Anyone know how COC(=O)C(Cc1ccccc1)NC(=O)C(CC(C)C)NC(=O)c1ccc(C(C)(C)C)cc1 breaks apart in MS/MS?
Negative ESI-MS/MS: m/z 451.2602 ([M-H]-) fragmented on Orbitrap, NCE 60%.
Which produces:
41.998 100 CNO-
52.019 26 C3H2N-
91.055 6 C7H7-
98.995 4
102.034 4 C7H4N-
116.050 60 C8H6N-
118.065 38 C8H8N-
176.107 51 C11H14NO-
244.169 4 C16H22NO-
